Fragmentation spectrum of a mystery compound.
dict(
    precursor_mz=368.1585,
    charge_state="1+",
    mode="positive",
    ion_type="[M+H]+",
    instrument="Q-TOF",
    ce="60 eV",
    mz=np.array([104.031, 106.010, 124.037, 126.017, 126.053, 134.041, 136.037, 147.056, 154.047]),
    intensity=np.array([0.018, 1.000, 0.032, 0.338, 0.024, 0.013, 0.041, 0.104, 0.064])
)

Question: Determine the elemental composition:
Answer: C18H20F3N3O2
Question: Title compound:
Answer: N-(cyclobutylmethyl)-3-(4-oxo-3,4-dihydroquinazolin-3-yl)-N-(2,2,2-trifluoroethyl)propanamide
Question: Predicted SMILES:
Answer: O=C(CCn1cnc2ccccc2c1=O)N(CC1CCC1)CC(F)(F)F
